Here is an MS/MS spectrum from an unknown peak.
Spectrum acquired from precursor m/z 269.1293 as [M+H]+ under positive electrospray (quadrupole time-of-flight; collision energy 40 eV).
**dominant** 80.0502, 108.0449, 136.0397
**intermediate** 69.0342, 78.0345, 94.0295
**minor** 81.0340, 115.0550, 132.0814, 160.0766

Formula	C16H16N2O2
Smiles	O=C(Nc1ccc2c(c1)CCC2)c1ncoc1C1CC1
